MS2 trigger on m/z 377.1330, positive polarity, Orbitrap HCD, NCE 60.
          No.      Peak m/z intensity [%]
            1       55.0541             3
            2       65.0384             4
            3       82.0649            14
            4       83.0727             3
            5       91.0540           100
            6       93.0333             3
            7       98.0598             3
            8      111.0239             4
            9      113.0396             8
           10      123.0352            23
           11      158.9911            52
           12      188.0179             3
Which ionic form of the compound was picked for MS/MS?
[M+H]+
Which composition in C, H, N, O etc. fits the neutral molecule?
C19H21FN2O3S
Functional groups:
amide; sulfonamide; benzene ring; piperidine; aryl fluoride
Write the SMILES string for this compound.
S(=O)(=O)(c1ccccc1F)N1CCC(C(=O)NCc2ccccc2)CC1
